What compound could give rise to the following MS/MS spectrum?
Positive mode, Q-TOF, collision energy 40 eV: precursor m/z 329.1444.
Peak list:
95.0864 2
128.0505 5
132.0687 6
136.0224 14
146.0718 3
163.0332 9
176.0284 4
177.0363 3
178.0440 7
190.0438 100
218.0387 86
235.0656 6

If [M+H]+ is correct, the neutral compound is 329.1444 - 1.0073 = 328.1371 Da.
Formula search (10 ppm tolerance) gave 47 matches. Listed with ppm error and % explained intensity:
C12H15F3N8 -0.2 ppm, 100%
C15H25N2O2PS -1.0 ppm, 100%
C13H20N4O6 -3.5 ppm, 98%
C17H20N4OS +4.1 ppm, 100%
C14H18F2N4O3 +7.4 ppm, 100%
C17H20N4OS and C12H15F3N8 explain the fragments about equally well. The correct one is C17H20N4OS (+4.1 ppm, RDBE 10).
Subformula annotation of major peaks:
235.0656 C10H11N4OS+, loss of C7H10
218.0387 C10H8N3OS+, loss of C7H13N
190.0438 C9H8N3S+, loss of C8H13NO
178.0440 C8H8N3S+, loss of C9H13NO
176.0284 C8H6N3S+, loss of C9H15NO
136.0224 C7H6NS+, loss of C10H15N3O
Portions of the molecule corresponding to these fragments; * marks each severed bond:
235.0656 *NC(=O)CSc1nncn1-c1ccccc1
218.0387 *C(=O)CSc1nncn1-c1ccccc1
190.0438 *CSc1nncn1-c1ccccc1
178.0440 *Sc1nncn1-c1ccccc1
Note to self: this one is c1cccc(-n2cnnc2SCC(=O)NC(C#C)(CC)CC)c1, C17H20N4OS.
